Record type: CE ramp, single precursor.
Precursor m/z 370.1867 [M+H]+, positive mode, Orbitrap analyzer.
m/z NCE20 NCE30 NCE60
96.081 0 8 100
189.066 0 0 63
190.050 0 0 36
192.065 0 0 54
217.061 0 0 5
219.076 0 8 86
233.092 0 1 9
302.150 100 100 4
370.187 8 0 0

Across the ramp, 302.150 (C16H20N3O3+) is the base peak at the low end and 96.081 (C6H10N+) at the high end.
MS2 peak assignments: 302.150 C16H20N3O3+, 219.076 C11H11N2O3+, 190.050 C10H8NO3+, 189.066 C10H9N2O2+, 96.081 C6H10N+
MolecularFormula: C19H23N5O3
Annotation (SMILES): COc1cc2nc(CN3CCCC(n4ccnc4)C3)[nH]c(=O)c2cc1OC
